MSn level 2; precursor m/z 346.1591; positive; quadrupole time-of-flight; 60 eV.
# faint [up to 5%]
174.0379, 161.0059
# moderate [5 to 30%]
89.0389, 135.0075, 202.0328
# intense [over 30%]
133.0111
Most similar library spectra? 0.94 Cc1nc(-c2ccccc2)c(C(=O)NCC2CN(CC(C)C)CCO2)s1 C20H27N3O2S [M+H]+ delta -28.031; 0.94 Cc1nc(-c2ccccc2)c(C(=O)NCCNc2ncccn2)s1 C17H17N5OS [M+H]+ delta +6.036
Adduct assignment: [M+H]+
What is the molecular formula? C18H23N3O2S
Annotation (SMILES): Cc1nc(-c2ccccc2)c(C(=O)N2CCC(O)(CN(C)C)C2)s1
